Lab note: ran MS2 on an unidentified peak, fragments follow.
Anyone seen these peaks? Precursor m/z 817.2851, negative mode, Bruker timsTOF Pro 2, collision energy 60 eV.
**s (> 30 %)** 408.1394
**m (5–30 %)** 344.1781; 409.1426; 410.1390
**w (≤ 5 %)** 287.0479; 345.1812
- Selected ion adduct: [2M-H]-
- Exact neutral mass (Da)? 409.1460
- Precursor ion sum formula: C44H45N6O6S2-
- Empirical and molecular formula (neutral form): C22H23N3O3S
- how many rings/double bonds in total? 13
- Which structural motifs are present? amide, aniline nitrogen, sulfonamide, benzene ring, pyridine
- Give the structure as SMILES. CC(C)(CNC(=O)c1ccc(S(=O)(=O)Nc2ccccc2)cc1)c1ccncc1
